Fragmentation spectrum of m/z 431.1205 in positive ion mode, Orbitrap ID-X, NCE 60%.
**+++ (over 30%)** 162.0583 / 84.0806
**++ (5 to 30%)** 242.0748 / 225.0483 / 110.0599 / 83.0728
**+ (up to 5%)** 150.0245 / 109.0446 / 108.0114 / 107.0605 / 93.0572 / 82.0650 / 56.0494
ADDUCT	[M+H]+
FORMULA	C20H22N4O3S2
SMILES	CS(=O)(=O)N1CCCCC1C(=O)N(Cc1ccccn1)c1nc2ccccc2s1
